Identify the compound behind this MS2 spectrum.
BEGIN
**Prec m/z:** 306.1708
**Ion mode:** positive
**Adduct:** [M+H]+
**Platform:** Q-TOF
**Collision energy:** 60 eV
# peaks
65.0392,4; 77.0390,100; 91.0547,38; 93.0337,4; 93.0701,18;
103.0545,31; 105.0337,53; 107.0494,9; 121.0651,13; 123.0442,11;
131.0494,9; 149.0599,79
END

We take [M+H]+, so the intact neutral weighs 306.1708 - 1.0073 = 305.1635 Da.
18 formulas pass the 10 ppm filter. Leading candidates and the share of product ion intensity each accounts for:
C10H23N7O2S +0.4 ppm, 53%
C17H23NO4 +2.7 ppm, 99%
C15H20FN5O -5.5 ppm, 74%
C11H24N5O3P +6.1 ppm, 54%
C10H20FN7O3 +7.7 ppm, 53%
Preferred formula C17H23NO4 -- +2.7 ppm, RDBE 7, strongest fragment support.
Candidate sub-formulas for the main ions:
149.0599 C9H9O2+, loss of C8H15NO2
105.0337 C7H5O+, loss of C10H19NO3
103.0545 C8H7+, loss of C9H17NO4
91.0547 C7H7+, loss of C10H17NO4; benzyl/tropylium
77.0390 C6H5+, loss of C11H19NO4; phenyl
Portions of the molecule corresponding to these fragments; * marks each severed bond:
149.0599 *Cc1cccc2c1OCCO2
Final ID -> CCOC(=O)C1CCCN(Cc2cccc3c2OCCO3)C1 | C17H23NO4
Record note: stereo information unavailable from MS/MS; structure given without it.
